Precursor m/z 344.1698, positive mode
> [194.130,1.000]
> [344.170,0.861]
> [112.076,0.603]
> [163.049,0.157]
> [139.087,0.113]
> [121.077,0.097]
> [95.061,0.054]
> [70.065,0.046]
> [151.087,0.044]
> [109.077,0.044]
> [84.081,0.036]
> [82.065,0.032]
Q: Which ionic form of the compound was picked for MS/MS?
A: [M+H]+
Q: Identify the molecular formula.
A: C15H20F3N5O
Q: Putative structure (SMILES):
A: O1CCN(Cc2nccn2CC(F)(F)F)CC1Cn1cc(C)cn1
Q: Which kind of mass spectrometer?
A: Bruker timsTOF Pro 2
Q: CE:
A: stepped 20/40/60 eV
Q: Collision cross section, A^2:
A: 171.7
